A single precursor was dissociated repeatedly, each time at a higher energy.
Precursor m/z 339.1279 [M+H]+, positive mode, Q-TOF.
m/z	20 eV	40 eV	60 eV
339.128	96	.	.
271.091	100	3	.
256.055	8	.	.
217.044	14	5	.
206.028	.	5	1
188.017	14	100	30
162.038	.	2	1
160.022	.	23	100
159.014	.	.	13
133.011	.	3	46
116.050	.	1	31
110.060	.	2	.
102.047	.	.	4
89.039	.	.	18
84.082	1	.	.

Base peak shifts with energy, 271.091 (C15H15N2OS+) first, then 160.022 (C9H6NS+) at the top of the ramp.
Assigned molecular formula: C18H18N4OS. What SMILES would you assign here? O=C(c1nc(-c2ccccc2)cs1)N1CCC(n2cccn2)CC1.
